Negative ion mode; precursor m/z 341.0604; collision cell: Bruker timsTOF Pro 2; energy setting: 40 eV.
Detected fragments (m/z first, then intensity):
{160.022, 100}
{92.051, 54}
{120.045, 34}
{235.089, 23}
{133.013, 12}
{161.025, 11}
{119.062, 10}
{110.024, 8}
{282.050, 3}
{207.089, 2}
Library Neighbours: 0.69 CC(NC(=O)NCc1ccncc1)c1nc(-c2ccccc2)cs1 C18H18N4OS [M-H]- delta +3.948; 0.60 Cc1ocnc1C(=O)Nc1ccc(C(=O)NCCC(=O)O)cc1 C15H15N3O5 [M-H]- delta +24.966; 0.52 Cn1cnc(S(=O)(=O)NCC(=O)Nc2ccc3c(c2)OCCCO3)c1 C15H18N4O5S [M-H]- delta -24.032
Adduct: [M-H]-
Formula: C17H14N2O4S
Fragments: 160.022 C9H6NS-; 120.045 C7H6NO-; 92.051 C6H6N-
Smiles: CC(NC(=O)c1cc(C(=O)O)co1)c1nc(-c2ccccc2)cs1
